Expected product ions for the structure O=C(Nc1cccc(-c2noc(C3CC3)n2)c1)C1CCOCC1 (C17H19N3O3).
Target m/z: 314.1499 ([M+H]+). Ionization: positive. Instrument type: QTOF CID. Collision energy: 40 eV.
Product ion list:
mz,intensity,formula
67.054,53,C5H7+
69.034,100,C4H5O+
85.065,84,C5H9O+
134.072,21,C7H8N3+
135.055,4,
160.052,5,C8H6N3O+
185.073,6,C11H9N2O+
200.083,30,C11H10N3O+
202.098,58,C11H12N3O+
212.081,4,
252.112,7,
296.142,7,C17H18N3O2+
Collision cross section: 183.2
